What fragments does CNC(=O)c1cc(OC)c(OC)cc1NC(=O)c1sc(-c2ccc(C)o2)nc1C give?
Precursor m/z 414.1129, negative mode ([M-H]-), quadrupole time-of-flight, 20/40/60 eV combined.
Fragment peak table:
70.997, 449
120.009, 35
146.012, 76
161.036, 102
177.030, 776
205.026, 840
219.041, 50 (C10H7N2O4-)
220.049, 1000
235.073, 993 (C11H11N2O4-)
384.065, 83 (C18H14N3O5S-)
399.089, 80 (C19H17N3O5S-)
414.113, 942 (C20H20N3O5S-)
CCS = 207.6
